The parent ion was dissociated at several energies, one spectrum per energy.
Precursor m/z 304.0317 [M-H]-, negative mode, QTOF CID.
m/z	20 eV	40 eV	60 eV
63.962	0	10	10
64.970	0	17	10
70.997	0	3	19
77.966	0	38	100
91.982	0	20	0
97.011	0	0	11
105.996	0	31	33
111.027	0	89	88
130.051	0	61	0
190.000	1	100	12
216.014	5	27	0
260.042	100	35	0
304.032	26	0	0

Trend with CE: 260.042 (C10H14NO3S2-) dominant early, 77.966 (NO2S-) dominant late.
Give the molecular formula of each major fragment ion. 260.042 C10H14NO3S2-; 190.000 C6H8NO2S2-; 130.051 C5H8NO3-; 111.027 C6H7S-; 105.996 C2H4NO2S-; 97.011 C5H5S-; 91.982 CH2NO2S-; 77.966 NO2S-
Identify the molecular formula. C11H15NO5S2
2D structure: Cc1cc(C)c(S(=O)(=O)N2CCOC(C(=O)O)C2)s1
